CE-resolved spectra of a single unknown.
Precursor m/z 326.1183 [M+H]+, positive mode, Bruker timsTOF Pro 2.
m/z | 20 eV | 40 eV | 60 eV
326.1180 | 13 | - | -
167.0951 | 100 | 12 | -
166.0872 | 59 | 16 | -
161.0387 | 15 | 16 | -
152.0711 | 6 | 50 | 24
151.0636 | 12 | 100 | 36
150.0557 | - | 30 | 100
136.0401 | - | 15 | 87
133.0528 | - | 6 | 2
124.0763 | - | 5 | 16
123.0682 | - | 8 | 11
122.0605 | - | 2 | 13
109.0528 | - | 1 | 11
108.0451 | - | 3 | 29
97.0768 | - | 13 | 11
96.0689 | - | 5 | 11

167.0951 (C9H13NO2+) is most intense at low collision energy but is overtaken by 150.0557 (C8H8NO2+) at high collision energy.
1. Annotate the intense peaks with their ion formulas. 167.0951 C9H13NO2+, 166.0872 C9H12NO2+, 152.0711 C8H10NO2+, 151.0636 C8H9NO2+, 150.0557 C8H8NO2+, 124.0763 C7H10NO+, 123.0682 C7H9NO+, 122.0605 C7H8NO+
2. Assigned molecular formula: C14H19N3O4S
3. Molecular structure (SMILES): c1cc(N(C)S(=O)(=O)c2c(C)n[nH]c2C)c(OC)cc1OC
